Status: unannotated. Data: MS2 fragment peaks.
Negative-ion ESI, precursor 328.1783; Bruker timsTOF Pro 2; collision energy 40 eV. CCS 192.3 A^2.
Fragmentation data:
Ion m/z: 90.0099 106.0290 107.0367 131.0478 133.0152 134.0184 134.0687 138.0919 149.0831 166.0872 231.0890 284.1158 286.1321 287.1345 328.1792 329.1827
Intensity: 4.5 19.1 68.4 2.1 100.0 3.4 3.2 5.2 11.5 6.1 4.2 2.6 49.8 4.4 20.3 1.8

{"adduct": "[M-H]-", "neutral_mass": "329.1852", "precursor_ion": "C17H22N5O2-", "fragments": "286.1321 C14H16N5O2-; 166.0872 C9H12NO2-; 149.0831 C7H9N4-; 138.0919 C8H12NO-; 133.0152 C5HN4O-; 107.0367 C4H3N4-; 106.0290 C6H4NO-; 90.0099 C4N3-", "neutral_losses": "C3H6 (propene) to 286.1321", "formula": "C17H23N5O2", "rdbe": "9", "groups": "amide; lactam; nitrile; pyrazole", "smiles": "CC(C)n1cc(C#N)c(NC(=O)C2CC(=O)N(C3CCCC3)C2)n1", "name": "N-[4-cyano-1-(propan-2-yl)-1H-pyrazol-3-yl]-1-cyclopentyl-5-oxopyrrolidine-3-carboxamide"}
